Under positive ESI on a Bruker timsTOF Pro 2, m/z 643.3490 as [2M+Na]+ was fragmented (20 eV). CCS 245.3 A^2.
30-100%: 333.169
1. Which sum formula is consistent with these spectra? C18H22N4O
2. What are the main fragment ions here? 333.169 C18H22N4NaO+
